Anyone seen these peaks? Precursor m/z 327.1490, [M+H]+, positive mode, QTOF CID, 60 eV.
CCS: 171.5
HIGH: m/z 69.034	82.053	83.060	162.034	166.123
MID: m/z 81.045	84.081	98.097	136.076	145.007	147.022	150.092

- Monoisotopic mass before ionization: 326.1413
- Which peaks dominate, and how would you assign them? 166.123 C10H16NO+; 145.007 C4H5N2O2S+; 136.076 C8H10NO+; 98.097 C6H12N+; 83.060 C4H7N2+; 82.053 C4H6N2+; 81.045 C4H5N2+; 69.034 C4H5O+
- Identify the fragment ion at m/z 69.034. C4H5O+
- Predicted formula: C14H22N4O3S
- Output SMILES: Cn1cnc(S(=O)(=O)N2CCN(C(=O)C3CC3)CC2(C)C)c1
